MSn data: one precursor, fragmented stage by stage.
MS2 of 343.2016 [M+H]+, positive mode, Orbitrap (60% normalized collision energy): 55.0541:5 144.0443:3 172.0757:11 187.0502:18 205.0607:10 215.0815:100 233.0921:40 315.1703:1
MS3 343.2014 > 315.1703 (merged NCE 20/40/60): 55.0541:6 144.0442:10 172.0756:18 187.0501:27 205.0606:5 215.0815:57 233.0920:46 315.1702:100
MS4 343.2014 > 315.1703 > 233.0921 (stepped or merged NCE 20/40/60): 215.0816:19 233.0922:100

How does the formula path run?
C20H27N2O3+ -(C2H4)-> C18H23N2O3+ -(C6H10)-> C12H13N2O3+
Formula	C20H26N2O3
Smiles	CCOC(=O)c1cnc2ccc(OCC)cc2c1NC1CCCCC1
